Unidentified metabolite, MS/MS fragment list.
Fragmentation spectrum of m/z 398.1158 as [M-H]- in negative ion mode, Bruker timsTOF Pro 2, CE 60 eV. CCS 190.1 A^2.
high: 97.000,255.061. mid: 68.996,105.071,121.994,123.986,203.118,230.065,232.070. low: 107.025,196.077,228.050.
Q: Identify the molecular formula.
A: C18H20F3N3O2S
Q: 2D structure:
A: CCc1ccc(C(=O)Nc2sccc2C(=O)NC(CCN)C(F)(F)F)cc1
